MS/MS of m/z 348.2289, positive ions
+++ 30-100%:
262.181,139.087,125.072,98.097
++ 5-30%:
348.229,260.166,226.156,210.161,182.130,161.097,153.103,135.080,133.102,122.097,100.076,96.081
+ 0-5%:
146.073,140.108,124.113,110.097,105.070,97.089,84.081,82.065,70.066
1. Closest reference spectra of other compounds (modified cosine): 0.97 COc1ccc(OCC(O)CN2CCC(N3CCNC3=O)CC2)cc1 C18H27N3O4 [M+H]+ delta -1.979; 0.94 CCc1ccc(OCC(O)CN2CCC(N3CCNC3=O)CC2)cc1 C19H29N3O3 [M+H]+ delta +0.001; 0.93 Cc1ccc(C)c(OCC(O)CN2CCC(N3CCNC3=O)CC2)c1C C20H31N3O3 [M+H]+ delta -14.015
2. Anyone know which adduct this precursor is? [M+H]+
3. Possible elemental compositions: C19H29N3O3 (+2.1 ppm), C17H26FN7 (-5.0 ppm), C15H25N9O (+9.8 ppm); 20 CHNOPSFCl formulas within 10 ppm
4. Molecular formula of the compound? C19H29N3O3
5. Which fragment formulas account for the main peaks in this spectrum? 262.181 C16H24NO2+; 210.161 C11H20N3O+; 182.130 C9H16N3O+; 153.103 C8H13N2O+; 139.087 C7H11N2O+; 125.072 C6H9N2O+; 98.097 C6H12N+; 96.081 C6H10N+
6. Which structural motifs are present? alcohol; tertiary amine; urea; benzene ring; piperidine
7. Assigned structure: Cc1ccc(OCC(O)CN2CCC(N3CCNC3=O)CC2)c(C)c1
8. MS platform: Bruker timsTOF Pro 2
9. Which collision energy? 40 eV
10. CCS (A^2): 187.9
